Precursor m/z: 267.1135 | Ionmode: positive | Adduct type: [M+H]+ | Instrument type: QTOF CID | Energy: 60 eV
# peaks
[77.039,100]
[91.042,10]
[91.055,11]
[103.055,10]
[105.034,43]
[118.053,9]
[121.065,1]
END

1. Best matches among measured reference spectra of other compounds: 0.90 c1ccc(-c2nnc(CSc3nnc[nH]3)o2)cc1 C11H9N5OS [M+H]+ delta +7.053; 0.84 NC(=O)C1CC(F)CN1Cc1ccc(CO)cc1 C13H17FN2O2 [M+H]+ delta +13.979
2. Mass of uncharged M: 266.1055
3. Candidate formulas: C16H14N2O2 (+2.6 ppm), C10H16F2N2O4 (-6.0 ppm), C12H20ClFO3 (-8.6 ppm); 19 CHNOPSFCl formulas within 10 ppm
4. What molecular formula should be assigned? C16H14N2O2
5. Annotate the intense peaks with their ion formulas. 118.053 C7H6N2+, 105.034 C7H5O+, 103.055 C8H7+, 91.055 C7H7+, 77.039 C6H5+
6. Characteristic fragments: 77.039 = phenyl
7. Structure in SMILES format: Cc1cccc(OCc2nnc(-c3ccccc3)o2)c1
